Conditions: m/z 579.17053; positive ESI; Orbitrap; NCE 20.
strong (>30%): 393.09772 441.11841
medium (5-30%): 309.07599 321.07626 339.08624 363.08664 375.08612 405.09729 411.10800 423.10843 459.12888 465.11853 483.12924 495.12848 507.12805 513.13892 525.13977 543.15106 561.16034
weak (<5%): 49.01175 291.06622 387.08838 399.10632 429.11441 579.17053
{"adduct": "[M+H]+", "formula": "C27H30O14", "np_class": "Shikimates and Phenylpropanoids / Flavonoids", "smiles": "c1(-c2cc(=O)c3c(O)c(C4OC(CO)C(O)C(O)C4O)c(O)c(C4OC(CO)C(O)C(O)C4O)c3o2)ccccc1", "name": "chrisin-6,8-C-glycoside"}
